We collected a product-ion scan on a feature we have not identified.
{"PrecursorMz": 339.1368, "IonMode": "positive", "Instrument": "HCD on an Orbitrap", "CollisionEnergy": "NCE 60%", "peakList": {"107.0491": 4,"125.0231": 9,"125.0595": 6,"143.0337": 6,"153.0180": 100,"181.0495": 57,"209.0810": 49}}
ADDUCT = [M+H]+
FORMULA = C16H22N2O4S
SMILES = CCOc1cc(C(=O)NC2=NCCS2)cc(OCC)c1OCC
